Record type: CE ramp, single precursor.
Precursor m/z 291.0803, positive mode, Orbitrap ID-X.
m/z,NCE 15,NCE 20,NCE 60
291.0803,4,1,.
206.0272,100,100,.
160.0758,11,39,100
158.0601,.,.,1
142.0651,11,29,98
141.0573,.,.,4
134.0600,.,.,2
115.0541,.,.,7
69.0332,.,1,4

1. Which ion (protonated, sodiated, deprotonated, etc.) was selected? [M+H]+
2. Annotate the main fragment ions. 206.0272 C10H8NO2S+; 142.0651 C10H8N+
3. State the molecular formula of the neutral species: C14H14N2O3S
4. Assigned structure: C(=O)(NS(=O)(=O)Cc1cccc2cccnc12)C1CC1
